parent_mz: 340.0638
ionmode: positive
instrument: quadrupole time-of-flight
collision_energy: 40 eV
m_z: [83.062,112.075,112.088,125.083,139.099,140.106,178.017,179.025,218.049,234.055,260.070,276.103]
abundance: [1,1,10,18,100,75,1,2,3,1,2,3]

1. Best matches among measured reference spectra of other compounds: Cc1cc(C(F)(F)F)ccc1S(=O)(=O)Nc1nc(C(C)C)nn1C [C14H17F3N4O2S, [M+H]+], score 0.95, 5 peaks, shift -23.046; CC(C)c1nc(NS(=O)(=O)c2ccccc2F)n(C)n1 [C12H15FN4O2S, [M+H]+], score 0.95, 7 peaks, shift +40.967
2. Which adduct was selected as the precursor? [M+H]+
3. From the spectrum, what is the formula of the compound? C13H14ClN5O2S
4. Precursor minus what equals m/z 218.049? C4H7ClO2
5. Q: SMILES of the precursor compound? CC(C)c1nc(NS(=O)(=O)c2cccc(Cl)c2C#N)n(C)n1
